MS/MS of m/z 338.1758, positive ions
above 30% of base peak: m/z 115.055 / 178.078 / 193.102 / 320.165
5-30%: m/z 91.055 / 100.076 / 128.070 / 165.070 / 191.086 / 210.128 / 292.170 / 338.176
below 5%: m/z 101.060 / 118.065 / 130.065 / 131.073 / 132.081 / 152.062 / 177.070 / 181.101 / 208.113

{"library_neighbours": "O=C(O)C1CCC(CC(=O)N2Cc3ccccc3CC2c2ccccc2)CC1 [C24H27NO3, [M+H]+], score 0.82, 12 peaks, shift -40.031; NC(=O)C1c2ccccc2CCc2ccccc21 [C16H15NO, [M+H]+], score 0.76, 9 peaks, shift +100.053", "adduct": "[M+H]+", "neutral_mass": "337.1678", "candidate_formulas": "C21H23NO3 (+2.2 ppm), C9H23F4N7S (+4.0 ppm), C11H24ClF4N5 (+8.6 ppm), C19H22F3NO (+9.4 ppm); 36 CHNOPSFCl formulas within 10 ppm", "formula": "C21H23NO3", "precursor_ion": "C21H24NO3+", "smiles": "CC(CC(=O)O)CC(=O)N1Cc2ccccc2C(c2ccccc2)C1", "instrument": "Bruker timsTOF Pro 2", "collision_energy": "20/40/60 eV combined", "ccs": "177.3"}
